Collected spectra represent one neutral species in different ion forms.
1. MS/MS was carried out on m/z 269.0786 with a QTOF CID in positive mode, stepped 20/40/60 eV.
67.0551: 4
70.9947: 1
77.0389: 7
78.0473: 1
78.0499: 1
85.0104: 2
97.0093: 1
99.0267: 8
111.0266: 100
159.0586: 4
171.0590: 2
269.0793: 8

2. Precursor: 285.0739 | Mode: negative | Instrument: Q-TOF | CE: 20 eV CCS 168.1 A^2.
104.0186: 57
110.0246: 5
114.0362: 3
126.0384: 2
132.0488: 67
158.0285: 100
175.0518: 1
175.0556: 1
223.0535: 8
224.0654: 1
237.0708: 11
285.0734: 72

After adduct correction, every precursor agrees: 286.0819 from 269.0786 as [M+H-H2O]+; 286.0812 from 285.0739 as [M-H]-.
{"formula": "C12H18N2O2S2", "fragments": "from the [M-H]- precursor, 237.0708 C11H13N2O2S-; 223.0535 C10H11N2O2S-; 158.0285 C6H8NO2S-; 132.0488 C5H10NOS-; 104.0186 C3H6NOS-", "smiles": "Cc1ccsc1CNC(=O)NCC1(O)CCSC1"}
